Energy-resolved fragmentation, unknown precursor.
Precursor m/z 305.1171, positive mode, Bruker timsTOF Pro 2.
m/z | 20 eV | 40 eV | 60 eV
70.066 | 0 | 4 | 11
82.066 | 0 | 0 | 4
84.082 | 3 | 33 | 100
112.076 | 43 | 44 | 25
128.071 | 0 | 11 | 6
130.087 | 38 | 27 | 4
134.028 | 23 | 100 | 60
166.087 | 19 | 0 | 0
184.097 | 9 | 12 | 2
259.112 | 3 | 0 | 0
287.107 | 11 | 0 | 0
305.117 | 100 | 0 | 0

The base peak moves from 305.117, C12H21N2O5S+, at the lowest energy to 84.082, C5H10N+, at the highest.
{"adduct": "[M+H]+", "fragments": "287.107 C12H19N2O4S+, 184.097 C9H14NO3+, 166.087 C9H12NO2+, 134.028 C4H8NO2S+, 130.087 C6H12NO2+, 128.071 C6H10NO2+, 112.076 C6H10NO+, 84.082 C5H10N+", "formula": "C12H20N2O5S", "smiles": "O=C(O)C1CCCN(C(=O)CCN2CCCS2(=O)=O)C1"}
